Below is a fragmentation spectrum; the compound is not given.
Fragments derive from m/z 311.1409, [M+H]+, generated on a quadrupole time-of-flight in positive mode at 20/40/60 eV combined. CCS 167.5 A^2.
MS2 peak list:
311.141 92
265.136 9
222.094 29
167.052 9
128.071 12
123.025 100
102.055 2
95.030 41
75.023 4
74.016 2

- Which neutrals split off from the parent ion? CH2O2 (formic acid (or H2O + CO)) to 265.136
- Which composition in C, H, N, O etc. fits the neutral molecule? C15H19FN2O4
- Connectivity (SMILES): CN(CC(=O)O)CC1CN(C(=O)c2ccc(F)cc2)CCO1
- Which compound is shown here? 2-({[4-(4-fluorobenzoyl)morpholin-2-yl]methyl}(methyl)amino)acetic acid
